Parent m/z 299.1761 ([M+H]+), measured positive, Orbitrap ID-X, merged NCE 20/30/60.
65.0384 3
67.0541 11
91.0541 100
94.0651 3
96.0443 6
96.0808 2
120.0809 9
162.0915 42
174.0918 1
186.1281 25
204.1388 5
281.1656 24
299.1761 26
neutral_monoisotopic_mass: 298.1681. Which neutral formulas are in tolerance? C11H22N8S (0.0 ppm), C10H24ClFN6O (+1.4 ppm), C18H22N2O2 (+2.3 ppm); 13 CHNOPSFCl formulas within 5 ppm. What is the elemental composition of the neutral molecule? C18H22N2O2. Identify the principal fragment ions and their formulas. 186.1281 C13H16N+, 162.0915 C10H12NO+, 91.0541 C7H7+. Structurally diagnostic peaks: 91.0541 = benzyl/tropylium. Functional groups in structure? alcohol, tertiary amine, benzene ring, pyridine, piperidine. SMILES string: O=c1ccccn1CC1(O)CCN(Cc2ccccc2)CC1.
